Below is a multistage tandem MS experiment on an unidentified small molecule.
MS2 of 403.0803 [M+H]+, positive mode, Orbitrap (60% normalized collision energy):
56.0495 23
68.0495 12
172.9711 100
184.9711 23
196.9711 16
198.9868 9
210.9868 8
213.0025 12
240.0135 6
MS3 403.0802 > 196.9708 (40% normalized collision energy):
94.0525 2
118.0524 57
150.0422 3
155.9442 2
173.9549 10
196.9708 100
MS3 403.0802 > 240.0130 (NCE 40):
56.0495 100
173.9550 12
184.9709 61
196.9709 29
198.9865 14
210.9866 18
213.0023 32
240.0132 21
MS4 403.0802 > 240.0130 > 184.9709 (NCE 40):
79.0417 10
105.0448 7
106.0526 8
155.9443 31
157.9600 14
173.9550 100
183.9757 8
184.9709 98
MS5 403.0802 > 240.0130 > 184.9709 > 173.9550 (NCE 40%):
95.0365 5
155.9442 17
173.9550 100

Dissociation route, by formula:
C15H24BrN4O2S+ -(C8H18N2O2S)-> C7H6BrN2+
C15H24BrN4O2S+ -(C6H13NO2S)-> C9H11BrN3+ -(C3H5N)-> C6H6BrN2+
FORMULA: C15H23BrN4O2S
NAME: 1-(5-bromopyridin-2-yl)-4-[(4-methylpiperidin-1-yl)sulfonyl]piperazine
SMILES: C1CC(C)CCN1S(=O)(=O)N1CCN(c2ccc(Br)cn2)CC1
